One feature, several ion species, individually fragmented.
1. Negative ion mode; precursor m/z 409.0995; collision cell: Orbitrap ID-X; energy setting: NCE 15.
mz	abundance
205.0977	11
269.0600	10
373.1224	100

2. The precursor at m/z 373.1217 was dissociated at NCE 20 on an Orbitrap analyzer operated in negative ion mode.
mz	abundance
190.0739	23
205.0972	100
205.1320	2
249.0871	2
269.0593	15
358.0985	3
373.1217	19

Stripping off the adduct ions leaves 374.1301 from 409.0995 as [M+Cl]-; 374.1290 from 373.1217 as [M-H]-.
Give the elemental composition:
C19H22N2O4S
Note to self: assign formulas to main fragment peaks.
from the [M-H]- precursor, 358.0985 C18H18N2O4S-; 269.0593 C11H13N2O4S-; 205.0972 C11H13N2O2-; 190.0739 C10H10N2O2-
In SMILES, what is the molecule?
COc1ccc(NS(=O)(=O)CCc2ccccc2)cc1N1CCCC1=O
